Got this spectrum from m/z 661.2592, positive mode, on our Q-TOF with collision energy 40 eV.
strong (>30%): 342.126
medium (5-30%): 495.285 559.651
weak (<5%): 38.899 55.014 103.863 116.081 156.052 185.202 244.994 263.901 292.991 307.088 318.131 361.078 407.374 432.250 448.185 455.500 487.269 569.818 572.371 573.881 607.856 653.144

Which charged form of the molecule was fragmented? [2M+Na]+
Which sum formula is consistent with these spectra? C16H21N3O2S
Precursor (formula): C32H42N6NaO4S2+
Molecular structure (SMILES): Cc1cccc(C2CCCN2S(=O)(=O)c2ccnn2C)c1C
